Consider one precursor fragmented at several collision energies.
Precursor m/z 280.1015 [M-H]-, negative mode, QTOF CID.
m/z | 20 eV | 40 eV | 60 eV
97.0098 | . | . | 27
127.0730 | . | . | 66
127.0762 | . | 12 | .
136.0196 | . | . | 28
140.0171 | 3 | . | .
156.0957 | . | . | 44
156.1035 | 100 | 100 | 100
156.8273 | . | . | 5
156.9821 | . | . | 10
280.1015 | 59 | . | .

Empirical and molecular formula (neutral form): C14H19NO3S
Connectivity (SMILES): O=C(Cc1ccsc1)NCC1(C(=O)O)CCCCC1
